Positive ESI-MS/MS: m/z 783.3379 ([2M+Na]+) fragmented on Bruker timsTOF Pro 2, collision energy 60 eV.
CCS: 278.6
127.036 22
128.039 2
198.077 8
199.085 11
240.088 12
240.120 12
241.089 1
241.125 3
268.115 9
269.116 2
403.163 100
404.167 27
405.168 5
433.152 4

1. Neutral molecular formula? C22H24N2O4
2. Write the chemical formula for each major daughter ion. 403.163 C22H24N2NaO4+; 199.085 C10H12N2NaO+
3. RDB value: 12
4. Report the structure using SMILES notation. CC1(C)Cc2cccc(OCC(=O)Nc3cccc(N4CCCC4=O)c3)c2O1
5. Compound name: 2-[(2,2-dimethyl-2,3-dihydro-1-benzofuran-7-yl)oxy]-N-[3-(2-oxopyrrolidin-1-yl)phenyl]acetamide
